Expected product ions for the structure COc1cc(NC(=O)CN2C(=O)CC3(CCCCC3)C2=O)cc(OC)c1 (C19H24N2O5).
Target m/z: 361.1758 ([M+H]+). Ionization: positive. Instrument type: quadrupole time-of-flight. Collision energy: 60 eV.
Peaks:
STRONG (above 30% of base peak)	95.0859 [C7H11+]
MEDIUM (5-30%)	67.0545 [C5H7+], 79.0542 [C6H7+], 81.0701 [C6H9+], 93.0703 [C7H9+], 107.0856 [C8H11+], 109.0653 [C7H9O+], 109.1018 [C8H13+], 110.0991, 123.0808 [C8H11O+], 152.1072 [C9H14NO+], 154.0870 [C8H12NO2+]
CCS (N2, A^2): 190.9
